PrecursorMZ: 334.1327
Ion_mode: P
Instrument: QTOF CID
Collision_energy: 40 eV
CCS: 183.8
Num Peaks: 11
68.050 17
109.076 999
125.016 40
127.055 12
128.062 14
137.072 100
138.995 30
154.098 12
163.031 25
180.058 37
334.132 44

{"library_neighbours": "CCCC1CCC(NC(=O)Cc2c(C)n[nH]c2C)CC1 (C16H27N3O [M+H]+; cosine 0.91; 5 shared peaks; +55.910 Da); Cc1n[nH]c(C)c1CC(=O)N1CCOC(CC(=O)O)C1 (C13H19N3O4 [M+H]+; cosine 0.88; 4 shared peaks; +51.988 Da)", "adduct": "[M+H]+", "candidate_formulas": "C17H20ClN3O2 (+3.1 ppm), C15H24FNO2S2 (+6.5 ppm), C11H20F4N3O2P (+7.5 ppm); 57 CHNOPSFCl formulas within 10 ppm", "formula": "C17H20ClN3O2", "groups": "amide; alcohol; benzene ring; pyrrolidine; pyrazole; aryl chloride", "smiles": "Cc1n[nH]c(C)c1CC(=O)N1CCC(O)C1c1ccc(Cl)cc1"}
